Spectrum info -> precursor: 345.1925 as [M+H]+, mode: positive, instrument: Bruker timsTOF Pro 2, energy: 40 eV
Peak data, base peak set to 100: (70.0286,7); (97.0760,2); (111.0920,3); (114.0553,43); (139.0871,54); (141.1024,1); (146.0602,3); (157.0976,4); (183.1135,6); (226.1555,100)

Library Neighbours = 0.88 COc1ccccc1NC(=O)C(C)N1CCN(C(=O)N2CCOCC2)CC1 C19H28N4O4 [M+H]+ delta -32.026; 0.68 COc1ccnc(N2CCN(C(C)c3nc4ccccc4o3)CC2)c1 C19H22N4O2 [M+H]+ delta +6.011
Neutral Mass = 344.1848
Candidate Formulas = C18H24N4O3 (+1.1 ppm), C15H28ClF3N2O (+2.9 ppm), C17H28O7 (+5.0 ppm), C15H28N4O3S (-8.7 ppm), C10H25FN6O6 (+9.5 ppm); 43 CHNOPSFCl formulas within 10 ppm
Formula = C18H24N4O3
Smiles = N1(C(=O)N2CCN(C(C)c3nc4ccccc4o3)CC2)CCOCC1
Name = 2-{1-[4-(morpholine-4-carbonyl)piperazin-1-yl]ethyl}-1,3-benzoxazole
